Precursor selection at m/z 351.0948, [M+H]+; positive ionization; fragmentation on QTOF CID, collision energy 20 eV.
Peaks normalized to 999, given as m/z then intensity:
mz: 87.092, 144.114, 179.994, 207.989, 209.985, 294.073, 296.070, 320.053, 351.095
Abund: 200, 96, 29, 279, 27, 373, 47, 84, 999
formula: C15H18N4O2S2
smiles: CNC(=O)N1CCN(C(=O)Cc2csc(-c3ccsc3)n2)CC1
